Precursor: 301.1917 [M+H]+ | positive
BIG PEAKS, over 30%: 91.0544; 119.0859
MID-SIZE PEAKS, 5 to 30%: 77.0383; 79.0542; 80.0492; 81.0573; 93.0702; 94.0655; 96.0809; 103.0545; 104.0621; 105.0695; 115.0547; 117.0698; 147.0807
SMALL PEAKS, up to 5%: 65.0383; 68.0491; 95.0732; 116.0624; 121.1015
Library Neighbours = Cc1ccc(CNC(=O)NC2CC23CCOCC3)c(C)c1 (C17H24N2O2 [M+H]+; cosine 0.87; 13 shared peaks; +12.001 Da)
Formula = C18H24N2O2
Fragments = 147.0807 C10H11O+; 119.0859 C9H11+; 117.0698 C9H9+; 104.0621 C8H8+; 103.0545 C8H7+; 81.0573 C5H7N+; 80.0492 C5H6N+; 77.0383 C6H5+
Smiles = Cc1cc(C)c(C(=O)NC(C)Cc2c(C)noc2C)c(C)c1
Instrument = Bruker timsTOF Pro 2
Collision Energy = 60 eV
Ccs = 173.8
